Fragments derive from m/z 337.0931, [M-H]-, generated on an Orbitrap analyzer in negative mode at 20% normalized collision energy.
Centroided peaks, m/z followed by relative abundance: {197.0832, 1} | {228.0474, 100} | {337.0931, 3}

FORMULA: C18H15FN4S
SMILES: c1cccc2[nH]cc(-c3nnc(SCc4ccc(F)cc4)n3C)c12
